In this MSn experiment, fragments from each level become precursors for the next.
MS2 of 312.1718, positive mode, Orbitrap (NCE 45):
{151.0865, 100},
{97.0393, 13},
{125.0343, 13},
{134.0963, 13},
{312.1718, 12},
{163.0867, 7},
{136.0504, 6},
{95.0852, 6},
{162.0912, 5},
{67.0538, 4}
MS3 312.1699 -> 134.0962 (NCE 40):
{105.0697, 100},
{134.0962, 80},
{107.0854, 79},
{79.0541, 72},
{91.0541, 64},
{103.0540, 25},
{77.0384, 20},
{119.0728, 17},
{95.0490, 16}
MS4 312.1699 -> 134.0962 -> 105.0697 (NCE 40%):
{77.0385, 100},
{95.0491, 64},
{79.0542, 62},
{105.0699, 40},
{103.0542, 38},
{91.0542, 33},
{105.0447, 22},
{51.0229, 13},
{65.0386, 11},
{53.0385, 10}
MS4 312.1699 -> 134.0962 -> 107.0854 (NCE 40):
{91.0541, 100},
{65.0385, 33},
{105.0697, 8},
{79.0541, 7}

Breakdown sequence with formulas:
C18H22N3O2+ -(C9H10N2O2)-> C9H12N+ -(CH3N)-> C8H9+
C18H22N3O2+ -(C9H10N2O2)-> C9H12N+ -(CHN)-> C8H11+
1. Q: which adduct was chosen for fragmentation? [M+H]+
2. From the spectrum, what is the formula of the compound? C18H21N3O2
3. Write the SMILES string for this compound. Cc1cccc(NC(=O)Cn2cnc3c(c2=O)CCCC3)c1C
